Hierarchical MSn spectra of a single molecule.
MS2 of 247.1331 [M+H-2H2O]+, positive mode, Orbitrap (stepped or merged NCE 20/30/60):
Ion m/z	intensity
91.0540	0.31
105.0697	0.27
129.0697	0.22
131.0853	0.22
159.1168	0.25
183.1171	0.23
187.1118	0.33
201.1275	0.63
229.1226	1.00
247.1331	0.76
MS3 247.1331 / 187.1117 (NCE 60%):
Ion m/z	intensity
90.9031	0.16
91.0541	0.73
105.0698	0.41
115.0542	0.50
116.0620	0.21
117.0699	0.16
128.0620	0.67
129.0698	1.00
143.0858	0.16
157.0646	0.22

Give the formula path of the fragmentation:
C15H19O3+, minus C2H4O2 gives C13H15O+
Molecular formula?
C15H22O5
Likely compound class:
Terpene lactones
Elucidated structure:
C=C1C(=O)OC2C1CCC(C)C(CCC(=O)O)C2(C)O
